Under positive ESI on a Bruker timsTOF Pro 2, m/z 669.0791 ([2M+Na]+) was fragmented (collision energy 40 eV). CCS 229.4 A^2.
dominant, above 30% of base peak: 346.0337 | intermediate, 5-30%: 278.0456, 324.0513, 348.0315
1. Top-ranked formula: C12H12F3NO4S
